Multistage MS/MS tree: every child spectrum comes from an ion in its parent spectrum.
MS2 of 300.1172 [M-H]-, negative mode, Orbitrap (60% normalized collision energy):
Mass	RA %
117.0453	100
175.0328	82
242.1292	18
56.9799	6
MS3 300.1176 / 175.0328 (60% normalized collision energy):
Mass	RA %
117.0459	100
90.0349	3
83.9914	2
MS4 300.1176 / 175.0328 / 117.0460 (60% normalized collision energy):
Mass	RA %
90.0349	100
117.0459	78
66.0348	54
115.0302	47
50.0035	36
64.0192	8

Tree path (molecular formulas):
C16H18N3OS-, minus C7H11NO gives C9H7N2S-, minus C2H2S gives C7H5N2-
Q: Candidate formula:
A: C16H19N3OS
Q: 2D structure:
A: c1(-c2nccs2)ccc(NC(=O)CCC2CCNC2)cc1
